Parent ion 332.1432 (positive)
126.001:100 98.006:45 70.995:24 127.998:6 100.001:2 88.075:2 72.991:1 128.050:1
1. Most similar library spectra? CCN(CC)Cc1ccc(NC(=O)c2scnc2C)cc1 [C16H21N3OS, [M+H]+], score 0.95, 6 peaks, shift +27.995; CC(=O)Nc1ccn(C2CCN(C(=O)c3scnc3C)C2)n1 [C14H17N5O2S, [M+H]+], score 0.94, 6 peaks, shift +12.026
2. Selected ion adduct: [M+H]+
3. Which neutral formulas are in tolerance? C17H21N3O2S (+1.4 ppm), C15H26NO3PS (-3.6 ppm), C12H22ClN7S (+4.0 ppm), C17H18FN3O3 (+8.2 ppm); 51 CHNOPSFCl formulas within 10 ppm
4. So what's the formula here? C17H21N3O2S
5. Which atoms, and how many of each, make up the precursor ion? C17H22N3O2S+
6. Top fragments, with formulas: 126.001 C5H4NOS+; 98.006 C4H4NS+
7. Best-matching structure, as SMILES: Cc1ncsc1C(=O)NCC(c1ccccc1)N1CCOCC1
8. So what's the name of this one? 4-methyl-N-[2-(morpholin-4-yl)-2-phenylethyl]-1,3-thiazole-5-carboxamide
9. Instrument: Bruker timsTOF Pro 2
10. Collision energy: 60 eV
11. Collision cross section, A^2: 178.0
